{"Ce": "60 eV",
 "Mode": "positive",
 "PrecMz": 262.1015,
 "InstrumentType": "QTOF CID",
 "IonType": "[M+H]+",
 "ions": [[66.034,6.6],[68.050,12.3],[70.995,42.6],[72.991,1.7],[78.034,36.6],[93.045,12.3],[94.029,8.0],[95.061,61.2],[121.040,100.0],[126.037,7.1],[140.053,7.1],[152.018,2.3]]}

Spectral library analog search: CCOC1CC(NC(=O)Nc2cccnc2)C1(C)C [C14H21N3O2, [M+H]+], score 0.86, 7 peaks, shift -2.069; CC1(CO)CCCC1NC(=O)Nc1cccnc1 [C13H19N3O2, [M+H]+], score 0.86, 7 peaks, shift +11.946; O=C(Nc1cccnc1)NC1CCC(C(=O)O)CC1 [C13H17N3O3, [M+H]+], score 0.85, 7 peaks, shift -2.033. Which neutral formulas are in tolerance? C9H18ClF2NO3 (-0.4 ppm), C13H15N3OS (+2.5 ppm), C8H15F4N3S (+7.4 ppm), C5H14ClF2N7O (+9.9 ppm); 24 CHNOPSFCl formulas within 10 ppm. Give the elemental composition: C13H15N3OS. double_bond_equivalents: 8. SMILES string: CC(C)c1nc(CC(=O)Nc2cccnc2)cs1.
